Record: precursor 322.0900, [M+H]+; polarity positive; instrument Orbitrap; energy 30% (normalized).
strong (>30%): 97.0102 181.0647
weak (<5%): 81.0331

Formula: C19H15NO2S
Smiles: O=C(NCc1ccsc1)C1c2ccccc2Oc2ccccc21
